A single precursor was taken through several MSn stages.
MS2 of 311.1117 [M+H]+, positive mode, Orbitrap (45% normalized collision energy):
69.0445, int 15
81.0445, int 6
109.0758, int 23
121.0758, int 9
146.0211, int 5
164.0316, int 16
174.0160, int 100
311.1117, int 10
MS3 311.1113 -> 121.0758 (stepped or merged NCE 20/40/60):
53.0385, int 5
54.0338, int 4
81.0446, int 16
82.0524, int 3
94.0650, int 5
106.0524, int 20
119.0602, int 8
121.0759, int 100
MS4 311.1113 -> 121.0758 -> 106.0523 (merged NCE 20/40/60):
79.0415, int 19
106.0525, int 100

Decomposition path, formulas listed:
C14H14F3N4O+ -(C7H5F3N2O)-> C7H9N2+ -(CH3)-> C6H6N2+
Deduce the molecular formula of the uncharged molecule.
C14H13F3N4O
SMILES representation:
O=C(c1ccc(C(F)(F)F)nc1)N1CC(Cn2ccnc2)C1
Common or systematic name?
5-{3-[(1H-imidazol-1-yl)methyl]azetidine-1-carbonyl}-2-(trifluoromethyl)pyridine
